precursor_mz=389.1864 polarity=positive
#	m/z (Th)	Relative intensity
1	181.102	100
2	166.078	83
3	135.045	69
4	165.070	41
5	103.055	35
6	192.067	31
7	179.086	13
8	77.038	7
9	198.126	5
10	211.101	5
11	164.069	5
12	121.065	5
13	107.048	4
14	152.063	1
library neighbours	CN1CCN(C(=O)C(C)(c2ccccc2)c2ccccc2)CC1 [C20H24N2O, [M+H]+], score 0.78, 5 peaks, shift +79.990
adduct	[M+H]+
candidate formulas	C17H30ClN4O2P (-0.9 ppm), C24H24N2O3 (+1.1 ppm), C15H31Cl2FN4O2 (-4.3 ppm); 98 CHNOPSFCl formulas within 10 ppm
formula	C24H24N2O3
precursor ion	C24H25N2O3+
fragments	192.067 C10H10NO3+; 181.102 C14H13+; 179.086 C14H11+; 135.045 C8H7O2+; 103.055 C8H7+
smiles	COc1cccc(C(=O)NCC(=O)NC(Cc2ccccc2)c2ccccc2)c1
name	N-(1,2-diphenylethyl)-2-[(3-methoxyphenyl)formamido]acetamide
instrument	Bruker timsTOF Pro 2
collision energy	stepped 20/40/60 eV
ccs	206.8
